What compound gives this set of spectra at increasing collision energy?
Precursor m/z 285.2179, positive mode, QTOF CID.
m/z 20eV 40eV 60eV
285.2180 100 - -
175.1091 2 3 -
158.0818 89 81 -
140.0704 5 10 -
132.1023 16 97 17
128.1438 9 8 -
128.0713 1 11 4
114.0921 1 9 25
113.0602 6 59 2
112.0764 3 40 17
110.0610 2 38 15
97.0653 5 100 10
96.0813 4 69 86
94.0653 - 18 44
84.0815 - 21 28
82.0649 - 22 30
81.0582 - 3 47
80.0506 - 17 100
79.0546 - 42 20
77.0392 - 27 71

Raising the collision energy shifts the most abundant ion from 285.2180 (C15H29N2O3+) to 80.0506 (C5H6N+).
Adduct: [M+H]+
Fragments: 158.0818 C7H12NO3+; 132.1023 C6H14NO2+; 128.0713 C6H10NO2+; 114.0921 C6H12NO+; 113.0602 C6H9O2+; 112.0764 C6H10NO+; 110.0610 C6H8NO+; 97.0653 C6H9O+
Formula: C15H28N2O3
Smiles: CC(C)CC1(CNC(=O)N2CC(CO)C(CO)C2)CC1
Name: rac-(3R,4R)-3,4-bis(hydroxymethyl)-N-{[1-(2-methylpropyl)cyclopropyl]methyl}pyrrolidine-1-carboxamide
